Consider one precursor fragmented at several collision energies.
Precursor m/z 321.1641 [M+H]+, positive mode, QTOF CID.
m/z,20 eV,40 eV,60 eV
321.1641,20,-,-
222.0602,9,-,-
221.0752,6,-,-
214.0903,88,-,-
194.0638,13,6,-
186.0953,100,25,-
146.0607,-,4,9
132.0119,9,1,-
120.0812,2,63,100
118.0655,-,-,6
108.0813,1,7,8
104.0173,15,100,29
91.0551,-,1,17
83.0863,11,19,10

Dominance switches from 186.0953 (C9H16NOS+) to 120.0812 (C8H10N+) across the collision energy range.
FRAGMENTS	214.0903 C10H16NO2S+; 194.0638 C10H12NOS+; 186.0953 C9H16NOS+; 120.0812 C8H10N+; 104.0173 C3H6NOS+; 91.0551 C7H7+; 83.0863 C6H11+
FORMULA	C17H24N2O2S
SMILES	C1CCC(C)C1NC(=O)CSCC(=O)Nc1ccc(C)cc1
